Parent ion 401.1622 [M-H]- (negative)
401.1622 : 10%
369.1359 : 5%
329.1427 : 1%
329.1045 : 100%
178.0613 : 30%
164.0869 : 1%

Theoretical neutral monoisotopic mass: 402.1703
Elemental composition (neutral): C20H23FN4O4
MS2 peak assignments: 369.1359 C19H18FN4O3-; 178.0613 C8H8N3O2-
What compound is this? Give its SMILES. COCCCn1c(C(=O)Nc2ccc(C)c(F)c2)cc2c(=O)n(C)c(=O)n(C)c21
Instrument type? Orbitrap ID-X
Which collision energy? NCE 30%
